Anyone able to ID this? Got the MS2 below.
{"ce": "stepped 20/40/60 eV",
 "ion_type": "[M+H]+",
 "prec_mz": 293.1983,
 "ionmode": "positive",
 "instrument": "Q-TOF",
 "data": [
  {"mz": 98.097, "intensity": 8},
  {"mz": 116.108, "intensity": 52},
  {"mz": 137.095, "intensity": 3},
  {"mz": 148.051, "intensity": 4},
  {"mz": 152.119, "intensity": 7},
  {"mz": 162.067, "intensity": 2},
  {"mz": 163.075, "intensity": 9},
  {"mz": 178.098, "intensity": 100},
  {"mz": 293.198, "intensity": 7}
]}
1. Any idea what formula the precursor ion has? C15H25N4O2+
2. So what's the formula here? C15H24N4O2
3. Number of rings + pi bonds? 6
4. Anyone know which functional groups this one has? alcohol, urea
5. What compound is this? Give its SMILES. CN(CC1(CO)CC1)C(=O)Nc1ccc(C(C)(C)C)nn1
